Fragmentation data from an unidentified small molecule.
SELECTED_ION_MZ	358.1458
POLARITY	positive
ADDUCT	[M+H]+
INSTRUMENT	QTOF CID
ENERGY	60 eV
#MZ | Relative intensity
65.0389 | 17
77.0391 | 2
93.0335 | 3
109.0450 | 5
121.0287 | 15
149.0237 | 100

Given [M+H]+, one obtains M = 358.1458 - 1.0073 = 357.1385 Da.
Formula: C20H20FNO4, +2.5 ppm, RDBE 11 (one of 69 candidates at 10 ppm).
Identify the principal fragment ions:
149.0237 C8H5O3+, loss of C12H16FNO
121.0287 C7H5O2+, loss of C13H16FNO2
109.0450 C7H6F+, loss of C13H15NO4; fluorobenzyl
93.0335 C6H5O+, loss of C14H16FNO3
65.0389 C5H5+, loss of C15H16FNO4
Bond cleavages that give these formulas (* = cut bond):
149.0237 *C(=O)c1cccc2c1OCO2
121.0287 *c1cccc2c1OCO2
109.0450 *Cc1ccc(F)cc1
Final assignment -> [1-(1,3-dioxaindane-4-carbonyl)-3-[(4-fluorophenyl)methyl]pyrrolidin-3-yl]methanol, C20H20FNO4, O=C(c1cccc2c1OCO2)N1CCC(CO)(Cc2ccc(F)cc2)C1
